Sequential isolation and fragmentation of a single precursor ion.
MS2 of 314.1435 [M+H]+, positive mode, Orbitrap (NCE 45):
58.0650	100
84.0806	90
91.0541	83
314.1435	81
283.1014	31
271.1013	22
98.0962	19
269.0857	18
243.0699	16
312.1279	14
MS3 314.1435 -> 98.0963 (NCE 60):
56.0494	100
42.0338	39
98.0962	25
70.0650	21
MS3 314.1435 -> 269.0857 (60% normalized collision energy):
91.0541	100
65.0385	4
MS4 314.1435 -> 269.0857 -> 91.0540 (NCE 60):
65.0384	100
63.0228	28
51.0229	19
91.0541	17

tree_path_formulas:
C16H20N5S+ -(C10H8N4S)-> C6H12N+
C16H20N5S+ -(C2H7N)-> C14H13N4S+ -(C7H6N4S)-> C7H7+
Question: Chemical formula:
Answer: C16H19N5S
Question: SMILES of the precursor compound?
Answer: CN1CCCC(c2nnc3sc(Cc4ccccc4)nn23)C1
